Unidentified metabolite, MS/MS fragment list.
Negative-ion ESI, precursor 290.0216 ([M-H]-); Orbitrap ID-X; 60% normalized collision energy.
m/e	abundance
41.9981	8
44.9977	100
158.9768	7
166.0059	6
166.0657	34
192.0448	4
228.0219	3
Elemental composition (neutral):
C14H10ClNO4
Which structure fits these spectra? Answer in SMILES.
O=C(O)c1ccccc1Nc1cc(Cl)ccc1C(=O)O
What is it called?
Lobenzarit
